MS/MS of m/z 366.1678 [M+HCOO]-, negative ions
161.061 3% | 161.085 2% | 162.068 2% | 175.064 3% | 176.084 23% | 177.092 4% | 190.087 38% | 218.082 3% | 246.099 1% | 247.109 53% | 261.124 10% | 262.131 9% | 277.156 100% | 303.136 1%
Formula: C16H23N3O4
Fragments: 277.156 C15H21N2O3-; 247.109 C13H15N2O3-; 190.087 C11H12NO2-
Smiles: C=CCc1cc(CNC(=O)C(C)NC(N)=O)cc(OC)c1OC
Name: 2-(carbamoylamino)-N-{[3,4-dimethoxy-5-(prop-2-en-1-yl)phenyl]methyl}propanamide
Instrument: Bruker timsTOF Pro 2
Collision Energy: 40 eV
Ccs: 189.4
